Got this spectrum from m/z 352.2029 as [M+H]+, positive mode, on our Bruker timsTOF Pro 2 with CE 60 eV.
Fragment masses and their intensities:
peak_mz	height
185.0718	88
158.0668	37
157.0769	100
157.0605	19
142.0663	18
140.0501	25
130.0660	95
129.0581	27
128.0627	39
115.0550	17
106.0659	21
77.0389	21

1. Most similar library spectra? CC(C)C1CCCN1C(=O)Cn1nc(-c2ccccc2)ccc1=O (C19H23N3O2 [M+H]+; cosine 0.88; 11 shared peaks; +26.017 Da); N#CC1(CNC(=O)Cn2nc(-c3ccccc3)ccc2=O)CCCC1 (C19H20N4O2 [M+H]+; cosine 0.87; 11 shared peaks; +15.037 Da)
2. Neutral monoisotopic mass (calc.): 351.1947
3. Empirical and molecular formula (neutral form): C21H25N3O2
4. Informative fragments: 77.0389 = phenyl
5. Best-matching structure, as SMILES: O=C(Cn1nc(-c2ccccc2)ccc1=O)NCCC1CC2CCC1C2
